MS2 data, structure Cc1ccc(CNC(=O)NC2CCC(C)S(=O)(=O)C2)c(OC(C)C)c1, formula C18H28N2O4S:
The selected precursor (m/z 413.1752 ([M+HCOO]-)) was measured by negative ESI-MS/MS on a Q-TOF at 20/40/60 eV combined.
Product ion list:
+++ (30-100%) | 367.170 [C18H27N2O4S-]
++ (5-30%) | 78.985 [CH3O2S-], 136.077 [C8H10NO-], 179.082 [C9H11N2O2-], 221.130 [C12H17N2O2-], 325.123 [C15H21N2O4S-], 413.172
+ (0-5%) | 145.033 [C6H9O2S-]
CCS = 217.6
